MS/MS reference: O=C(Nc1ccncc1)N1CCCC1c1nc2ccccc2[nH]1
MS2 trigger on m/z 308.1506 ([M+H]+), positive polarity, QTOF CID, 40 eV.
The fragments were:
70.0654 | 0.102 "C4H8N+"; 92.0499 | 0.020; 95.0609 | 0.056 "C5H7N2+"; 119.0611 | 1.000 "C7H7N2+"; 121.0404 | 0.164 "C6H5N2O+"; 156.0690 | 0.027 "C10H8N2+"; 158.0850 | 0.044 "C10H10N2+"; 159.0903 | 0.022; 171.0922 | 0.139 "C11H11N2+"; 214.0976 | 0.042 "C12H12N3O+"
